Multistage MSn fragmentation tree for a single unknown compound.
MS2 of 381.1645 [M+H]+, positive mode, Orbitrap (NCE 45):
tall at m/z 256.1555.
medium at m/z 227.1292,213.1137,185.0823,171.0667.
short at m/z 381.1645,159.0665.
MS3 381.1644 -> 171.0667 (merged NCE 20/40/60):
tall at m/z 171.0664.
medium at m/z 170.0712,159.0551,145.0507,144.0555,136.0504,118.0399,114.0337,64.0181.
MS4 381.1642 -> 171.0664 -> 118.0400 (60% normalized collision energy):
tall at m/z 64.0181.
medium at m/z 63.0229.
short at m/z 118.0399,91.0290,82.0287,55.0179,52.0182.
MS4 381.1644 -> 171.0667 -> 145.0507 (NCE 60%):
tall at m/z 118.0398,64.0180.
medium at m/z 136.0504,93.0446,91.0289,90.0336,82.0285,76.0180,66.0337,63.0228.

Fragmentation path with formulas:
C17H20F3N6O+ -(C8H13F3N2O)-> C9H7N4+ -(C3H3N)-> C6H4N3+
C17H20F3N6O+ -(C8H13F3N2O)-> C9H7N4+ -(C2H2)-> C7H5N4+
FORMULA: C17H19F3N6O
SMILES: CCC1CN(C(=O)NCC(F)(F)F)CC1c1cnc2cnc3[nH]ccc3n12
NAME: Upadacitinib
